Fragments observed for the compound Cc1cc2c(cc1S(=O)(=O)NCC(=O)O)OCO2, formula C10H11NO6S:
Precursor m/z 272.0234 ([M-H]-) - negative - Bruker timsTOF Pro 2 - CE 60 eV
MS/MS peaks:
77.0396 ... 11, 79.0187 ... 8, 79.9805 ... 5, 105.0348 ... 100, 133.0289 ... 3, 135.0456 ... 15
